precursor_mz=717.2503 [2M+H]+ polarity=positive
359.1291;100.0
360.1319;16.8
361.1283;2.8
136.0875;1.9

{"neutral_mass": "358.1212", "formula": "C16H18N6O2S", "smiles": "Cc1nnc(CNc2ncnc3ccc(S(C)(=O)=O)cc23)n1C1CC1", "instrument": "Bruker timsTOF Pro 2", "collision_energy": "40 eV", "ccs": "237.8"}
